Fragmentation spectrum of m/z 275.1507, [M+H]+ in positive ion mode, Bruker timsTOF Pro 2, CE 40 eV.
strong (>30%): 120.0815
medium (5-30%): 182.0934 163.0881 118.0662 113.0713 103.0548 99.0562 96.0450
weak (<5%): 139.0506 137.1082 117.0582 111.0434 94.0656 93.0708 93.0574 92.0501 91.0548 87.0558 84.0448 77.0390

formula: C14H18N4O2
smiles: C(CNC(=O)NCc1cc(C)on1)Nc1ccccc1
